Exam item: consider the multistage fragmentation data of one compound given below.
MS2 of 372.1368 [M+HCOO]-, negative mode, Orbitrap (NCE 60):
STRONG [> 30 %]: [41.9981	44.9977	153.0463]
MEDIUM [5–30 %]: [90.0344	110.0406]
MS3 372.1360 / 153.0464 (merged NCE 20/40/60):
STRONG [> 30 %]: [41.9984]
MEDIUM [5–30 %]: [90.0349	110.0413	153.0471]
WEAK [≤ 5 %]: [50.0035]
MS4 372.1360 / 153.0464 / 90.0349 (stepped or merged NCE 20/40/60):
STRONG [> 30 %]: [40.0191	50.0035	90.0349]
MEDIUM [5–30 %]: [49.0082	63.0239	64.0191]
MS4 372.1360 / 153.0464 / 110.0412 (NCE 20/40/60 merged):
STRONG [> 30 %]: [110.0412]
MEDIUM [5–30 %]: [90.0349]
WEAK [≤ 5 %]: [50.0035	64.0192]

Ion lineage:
C19H19FN3O4-, minus C12H13NO3 gives C7H6FN2O-, minus CH2FNO gives C6H4N-
C19H19FN3O4-, minus C12H13NO3 gives C7H6FN2O-, minus CHNO gives C6H5FN-
Formula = C18H18FN3O2
Smiles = NC(=O)c1cc(NC(=O)NC2(Cc3ccccc3)CC2)ccc1F
